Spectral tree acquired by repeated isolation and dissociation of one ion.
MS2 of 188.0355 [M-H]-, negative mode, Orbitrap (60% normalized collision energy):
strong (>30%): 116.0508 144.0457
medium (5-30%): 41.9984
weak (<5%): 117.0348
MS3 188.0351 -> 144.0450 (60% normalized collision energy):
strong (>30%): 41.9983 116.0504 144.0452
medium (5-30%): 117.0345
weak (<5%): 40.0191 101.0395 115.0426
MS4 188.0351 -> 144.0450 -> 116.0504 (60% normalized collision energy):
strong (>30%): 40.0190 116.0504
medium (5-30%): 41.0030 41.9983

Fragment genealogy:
C10H6NO3- -(CO2)-> C9H6NO- -(CO)-> C8H6N-
Empirical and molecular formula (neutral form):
C10H7NO3
Identify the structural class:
Organoheterocyclic compounds > Isoquinolines and derivatives
Report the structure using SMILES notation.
O=C(O)c1cc2ccccc2c(=O)[nH]1
